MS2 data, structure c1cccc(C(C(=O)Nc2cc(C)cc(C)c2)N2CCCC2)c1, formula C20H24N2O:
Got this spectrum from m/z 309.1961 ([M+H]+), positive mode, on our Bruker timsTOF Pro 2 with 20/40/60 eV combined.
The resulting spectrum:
  (91.0546, 188)
  (105.0703, 63)
  (118.0655, 35)
  (131.0860, 28)
  (132.0818, 36)
  (160.0762, 125)
  (160.1127, 999)
  (194.0967, 32)
  (210.1282, 97)
  (238.1227, 45)
  (309.1966, 197)
Collision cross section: 173.1
